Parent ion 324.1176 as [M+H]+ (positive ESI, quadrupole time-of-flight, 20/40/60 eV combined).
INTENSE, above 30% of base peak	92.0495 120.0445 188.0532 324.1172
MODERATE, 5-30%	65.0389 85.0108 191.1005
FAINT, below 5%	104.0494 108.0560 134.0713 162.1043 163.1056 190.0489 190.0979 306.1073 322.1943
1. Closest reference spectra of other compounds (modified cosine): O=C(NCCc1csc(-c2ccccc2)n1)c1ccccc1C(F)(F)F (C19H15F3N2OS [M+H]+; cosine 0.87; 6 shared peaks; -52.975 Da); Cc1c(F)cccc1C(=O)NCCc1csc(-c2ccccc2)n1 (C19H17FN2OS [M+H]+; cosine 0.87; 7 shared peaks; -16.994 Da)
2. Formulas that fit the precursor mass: C13H12F3N7 (-0.9 ppm), C18H17N3OS (+3.4 ppm), C8H21ClF2N5O2P (+4.3 ppm), C14H17N3O6 (-4.4 ppm), C11H14FN9S (+8.1 ppm); 53 CHNOPSFCl formulas within 10 ppm
3. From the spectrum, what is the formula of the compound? C18H17N3OS
4. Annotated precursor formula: C18H18N3OS+
5. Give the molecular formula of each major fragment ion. 188.0532 C11H10NS+, 120.0445 C7H6NO+, 92.0495 C6H6N+
6. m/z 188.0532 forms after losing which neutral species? C7H8N2O
7. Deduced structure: Cc1ncccc1C(=O)NCCc1csc(-c2ccccc2)n1
